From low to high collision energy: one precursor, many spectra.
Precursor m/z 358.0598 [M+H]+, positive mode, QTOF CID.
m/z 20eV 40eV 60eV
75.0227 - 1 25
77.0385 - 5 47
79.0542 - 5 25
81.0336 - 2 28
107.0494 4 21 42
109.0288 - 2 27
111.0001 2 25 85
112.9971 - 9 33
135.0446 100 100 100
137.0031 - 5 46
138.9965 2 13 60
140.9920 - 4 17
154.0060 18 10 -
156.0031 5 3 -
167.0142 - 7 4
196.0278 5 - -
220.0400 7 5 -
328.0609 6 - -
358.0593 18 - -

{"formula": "C17H12ClN3O4", "smiles": "O=C(Nc1nonc1-c1ccc(Cl)cc1)C1COc2ccccc2O1"}
